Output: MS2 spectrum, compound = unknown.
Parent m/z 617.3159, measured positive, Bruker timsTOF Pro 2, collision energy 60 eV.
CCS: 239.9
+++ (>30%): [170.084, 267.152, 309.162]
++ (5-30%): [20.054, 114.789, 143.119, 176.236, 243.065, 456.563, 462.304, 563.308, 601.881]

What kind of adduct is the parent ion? [2M+H]+. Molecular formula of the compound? C16H21FN2O3. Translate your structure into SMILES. CC(=O)N1CCC(NC(=O)CCOc2ccc(F)cc2)CC1.
